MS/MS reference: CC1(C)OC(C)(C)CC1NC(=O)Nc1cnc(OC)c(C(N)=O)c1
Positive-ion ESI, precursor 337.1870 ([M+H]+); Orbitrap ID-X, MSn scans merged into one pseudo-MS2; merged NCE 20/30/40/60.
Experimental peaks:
LARGE: 67.0540 [C5H7+] / 70.0649 [C4H8N+] / 109.1010 [C8H13+] / 126.1276 [C8H16N+] / 137.0345 [C6H5N2O2+] / 177.0295 [C8H5N2O3+] / 194.0560 [C8H8N3O3+] / 211.0828 [C8H11N4O3+].
